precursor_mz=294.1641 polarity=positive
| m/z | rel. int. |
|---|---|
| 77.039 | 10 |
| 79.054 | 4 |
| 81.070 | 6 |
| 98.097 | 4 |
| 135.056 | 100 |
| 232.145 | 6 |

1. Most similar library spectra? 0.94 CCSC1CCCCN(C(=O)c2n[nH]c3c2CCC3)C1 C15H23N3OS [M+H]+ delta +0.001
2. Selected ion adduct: [M+H]+
3. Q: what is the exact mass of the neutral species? 293.1562
4. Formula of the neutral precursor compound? C15H23N3OS
5. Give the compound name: 1-(5-cyclopropyl-1H-pyrazole-3-carbonyl)-3-(ethylsulfanyl)azepane
6. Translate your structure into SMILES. CCSC1CCCCN(C(=O)c2cc(C3CC3)[nH]n2)C1
7. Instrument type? Bruker timsTOF Pro 2
8. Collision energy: 40 eV
9. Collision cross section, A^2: 170.1
